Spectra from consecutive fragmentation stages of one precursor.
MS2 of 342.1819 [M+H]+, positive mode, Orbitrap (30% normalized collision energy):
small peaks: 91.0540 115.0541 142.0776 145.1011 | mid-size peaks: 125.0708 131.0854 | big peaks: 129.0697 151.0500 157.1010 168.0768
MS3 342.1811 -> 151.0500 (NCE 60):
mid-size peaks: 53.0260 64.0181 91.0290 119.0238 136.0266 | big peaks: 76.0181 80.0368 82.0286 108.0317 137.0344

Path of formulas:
C19H24N3O3+ -(C12H17NO)-> C7H7N2O2+
formula: C19H23N3O3
smiles: COc1ccc(NC(=O)NC(CC2CCOC2)c2ccccc2)cn1
